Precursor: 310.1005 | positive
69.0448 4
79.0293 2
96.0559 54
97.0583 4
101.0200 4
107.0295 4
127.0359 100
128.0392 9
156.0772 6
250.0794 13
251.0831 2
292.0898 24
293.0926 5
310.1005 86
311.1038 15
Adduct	[M+H]+
Candidate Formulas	C6H15ClF3N7O2 (+1.4 ppm), C14H13F2N3O3 (+2.3 ppm), C11H20ClF4NS (-2.9 ppm); 48 CHNOPSFCl formulas within 10 ppm
Formula	C14H13F2N3O3
Fragments	292.0898 C14H12F2N3O2+, 250.0794 C12H10F2N3O+, 156.0772 C6H10N3O2+, 127.0359 C7H5F2+, 96.0559 C4H6N3+
Name	methyl 2-{3-[2-(2,4-difluorophenyl)acetamido]-1H-pyrazol-1-yl}acetate
Smiles	COC(=O)Cn1ccc(NC(=O)Cc2ccc(F)cc2F)n1
Instrument	Bruker timsTOF Pro 2
Collision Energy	stepped 20/40/60 eV
Ccs	169.1
